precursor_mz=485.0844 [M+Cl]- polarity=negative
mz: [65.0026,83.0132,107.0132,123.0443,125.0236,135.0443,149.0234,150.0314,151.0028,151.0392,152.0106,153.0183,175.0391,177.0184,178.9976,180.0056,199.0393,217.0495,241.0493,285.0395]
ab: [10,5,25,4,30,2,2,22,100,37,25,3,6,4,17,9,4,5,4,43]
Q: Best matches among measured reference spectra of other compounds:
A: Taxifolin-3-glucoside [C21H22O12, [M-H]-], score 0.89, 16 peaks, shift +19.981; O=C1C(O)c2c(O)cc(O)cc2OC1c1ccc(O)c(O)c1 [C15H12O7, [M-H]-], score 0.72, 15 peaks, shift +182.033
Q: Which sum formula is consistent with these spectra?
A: C21H22O11
Q: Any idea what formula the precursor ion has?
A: C21H22ClO11-
Q: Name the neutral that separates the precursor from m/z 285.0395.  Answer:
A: C6H13ClO5
Q: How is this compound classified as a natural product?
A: Shikimates and Phenylpropanoids > Flavonoids
Q: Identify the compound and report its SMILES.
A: CC1OC(OC2C(=O)c3c(O)cc(O)cc3OC2c2ccc(O)c(O)c2)C(O)C(O)C1O
Q: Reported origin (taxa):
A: Smilax glabra, Vitis vinifera, among others
Q: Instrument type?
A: Orbitrap ID-X
Q: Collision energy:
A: NCE 60%
